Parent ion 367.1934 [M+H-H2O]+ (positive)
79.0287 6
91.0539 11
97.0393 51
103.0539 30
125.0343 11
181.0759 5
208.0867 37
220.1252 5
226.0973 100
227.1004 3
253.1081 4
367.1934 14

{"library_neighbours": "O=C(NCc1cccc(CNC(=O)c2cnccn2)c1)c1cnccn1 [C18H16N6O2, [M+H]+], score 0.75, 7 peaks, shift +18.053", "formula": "C19H25BN4O4", "smiles": "CC(C)CC(NC(=O)C(Cc1ccccc1)NC(=O)c1cnccn1)B(O)O", "name": "Bortezomib", "instrument": "Orbitrap ID-X", "collision_energy": "NCE 20/30/60 merged"}
